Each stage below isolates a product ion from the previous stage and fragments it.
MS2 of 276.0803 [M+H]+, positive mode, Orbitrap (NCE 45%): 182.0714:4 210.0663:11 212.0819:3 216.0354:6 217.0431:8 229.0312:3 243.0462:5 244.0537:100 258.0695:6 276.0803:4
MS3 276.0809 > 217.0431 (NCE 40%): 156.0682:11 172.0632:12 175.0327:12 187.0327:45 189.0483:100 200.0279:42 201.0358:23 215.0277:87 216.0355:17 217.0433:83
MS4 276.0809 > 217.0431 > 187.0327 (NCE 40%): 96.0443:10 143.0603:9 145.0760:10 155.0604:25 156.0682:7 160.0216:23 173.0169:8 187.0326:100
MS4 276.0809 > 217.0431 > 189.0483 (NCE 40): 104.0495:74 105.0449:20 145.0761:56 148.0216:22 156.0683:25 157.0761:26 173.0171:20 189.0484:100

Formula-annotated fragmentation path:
C13H14N3O2S+ -(C2H5NO)-> C11H9N2OS+ -(CH2O)-> C10H7N2S+
C13H14N3O2S+ -(C2H5NO)-> C11H9N2OS+ -(CO)-> C10H9N2S+
- Top-ranked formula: C13H13N3O2S
- What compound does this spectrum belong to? Collismycin A
- Structure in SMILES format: ON=Cc1nc(-c2ccccn2)cc(OC)c1SC
- Usual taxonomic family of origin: Streptomycetaceae
